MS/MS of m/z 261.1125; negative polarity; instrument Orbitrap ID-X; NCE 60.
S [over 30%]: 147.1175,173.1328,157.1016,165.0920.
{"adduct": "[M-H]-", "formula": "C15H18O4", "groups": "carboxylic acid, lactone", "name": "pentalenolactone E", "smiles": "C12C=C(C(=O)O)C3COC(=O)C(=C)C13CC(C)(C)C2"}
